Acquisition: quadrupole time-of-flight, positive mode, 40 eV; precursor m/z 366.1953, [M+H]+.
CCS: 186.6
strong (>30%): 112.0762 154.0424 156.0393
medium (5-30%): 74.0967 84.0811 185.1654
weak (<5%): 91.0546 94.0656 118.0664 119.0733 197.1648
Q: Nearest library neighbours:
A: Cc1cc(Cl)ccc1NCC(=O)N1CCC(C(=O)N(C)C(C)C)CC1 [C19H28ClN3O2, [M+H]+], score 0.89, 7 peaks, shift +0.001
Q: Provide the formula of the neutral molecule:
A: C19H28ClN3O2
Q: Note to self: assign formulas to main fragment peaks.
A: 185.1654 C10H21N2O+; 154.0424 C8H9ClN+; 112.0762 C6H10NO+; 84.0811 C5H10N+; 74.0967 C4H12N+
Q: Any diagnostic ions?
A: 84.0811 = tetrahydropyridinium (piperidine type)
Q: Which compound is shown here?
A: 1-{2-[(2-chloro-5-methylphenyl)amino]acetyl}-N-methyl-N-(propan-2-yl)piperidine-4-carboxamide
Q: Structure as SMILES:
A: Cc1ccc(Cl)c(NCC(=O)N2CCC(C(=O)N(C)C(C)C)CC2)c1
